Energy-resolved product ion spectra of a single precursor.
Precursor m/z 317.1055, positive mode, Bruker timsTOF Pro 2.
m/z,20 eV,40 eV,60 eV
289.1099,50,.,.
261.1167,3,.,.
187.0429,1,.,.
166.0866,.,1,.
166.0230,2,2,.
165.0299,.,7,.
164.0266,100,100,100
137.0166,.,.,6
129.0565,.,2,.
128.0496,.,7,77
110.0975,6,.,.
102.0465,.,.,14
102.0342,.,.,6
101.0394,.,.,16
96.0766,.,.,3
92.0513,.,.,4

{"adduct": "[M+H-NH3]+", "fragments": "289.1099 C16H18ClN2O+; 164.0266 C9H7ClN+; 128.0496 C9H6N+; 101.0394 C8H5+", "formula": "C17H20ClN3O2", "smiles": "NC(=O)C1(NC(=O)Cn2ccc3ccc(Cl)cc32)CCCCC1"}
